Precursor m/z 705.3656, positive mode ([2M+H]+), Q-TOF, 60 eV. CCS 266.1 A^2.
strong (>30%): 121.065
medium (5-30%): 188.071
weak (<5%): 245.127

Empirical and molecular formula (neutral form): C21H24N2O3. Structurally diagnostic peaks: 121.065 = methoxybenzyl. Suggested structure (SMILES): CCN(Cc1ccc(OC)cc1)C(=O)c1cccc(N2CCCC2=O)c1.
